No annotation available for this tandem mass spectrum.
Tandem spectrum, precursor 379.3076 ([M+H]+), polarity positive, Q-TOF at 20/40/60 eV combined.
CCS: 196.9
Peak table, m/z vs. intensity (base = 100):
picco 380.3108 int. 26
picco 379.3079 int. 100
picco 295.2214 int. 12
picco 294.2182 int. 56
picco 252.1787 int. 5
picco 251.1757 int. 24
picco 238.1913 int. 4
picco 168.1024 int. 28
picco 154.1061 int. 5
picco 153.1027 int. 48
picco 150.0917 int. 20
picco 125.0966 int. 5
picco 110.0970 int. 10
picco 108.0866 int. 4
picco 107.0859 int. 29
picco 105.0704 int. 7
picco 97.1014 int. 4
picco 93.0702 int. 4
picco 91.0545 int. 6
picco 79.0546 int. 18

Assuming [M+H]+, subtracting the adduct gives 379.3076 - 1.0073 = 378.3003 Da for the neutral.
For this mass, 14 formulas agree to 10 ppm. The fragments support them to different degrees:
C21H38N4O2 +2.2 ppm, 82%
C16H39ClN8 +4.5 ppm, 27%
C26H38N2 -8.4 ppm, 25%
C17H34N10 +9.3 ppm, 26%
C21H38N4O2 accounts for the largest share of fragment intensity and is selected (+2.2 ppm, RDBE 5).
Product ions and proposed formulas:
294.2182 C16H28N3O2+, loss of piperidine (C5H11N)
251.1757 C14H23N2O2+, loss of C7H16N2
168.1024 C9H14NO2+, loss of C12H25N3
153.1027 C8H13N2O+, loss of C13H26N2O
107.0859 C8H11+, loss of C13H28N4O2
It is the C21H38N4O2 compound drawn as CN1CCC(CNC(=O)N2CC3CCC2C(CO)C3)(N2CCCCC2)CC1.
